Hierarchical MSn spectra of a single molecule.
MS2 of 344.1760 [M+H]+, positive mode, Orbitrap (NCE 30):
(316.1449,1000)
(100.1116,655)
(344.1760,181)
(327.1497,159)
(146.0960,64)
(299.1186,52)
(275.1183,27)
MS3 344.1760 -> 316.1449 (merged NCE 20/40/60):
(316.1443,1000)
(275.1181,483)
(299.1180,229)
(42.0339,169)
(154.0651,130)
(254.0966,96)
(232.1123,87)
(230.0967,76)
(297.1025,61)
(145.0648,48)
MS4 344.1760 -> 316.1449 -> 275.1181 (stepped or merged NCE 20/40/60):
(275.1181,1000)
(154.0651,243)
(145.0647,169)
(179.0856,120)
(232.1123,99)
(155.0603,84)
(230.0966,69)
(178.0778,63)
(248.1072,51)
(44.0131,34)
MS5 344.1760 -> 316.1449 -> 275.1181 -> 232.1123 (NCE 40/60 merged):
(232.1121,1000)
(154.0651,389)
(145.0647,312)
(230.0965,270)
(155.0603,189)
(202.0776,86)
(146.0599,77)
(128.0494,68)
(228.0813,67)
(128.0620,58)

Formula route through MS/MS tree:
C22H22N3O+ -(C2H4)-> C20H18N3O+ -(C2H3N)-> C18H15N2O+ -(CHNO)-> C17H14N+
Give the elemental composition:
C22H21N3O
Compound:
AZD-26
What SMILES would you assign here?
NC(=O)c1cnc(-c2ccc(C3(N)CCC3)cc2)c(-c2ccccc2)c1
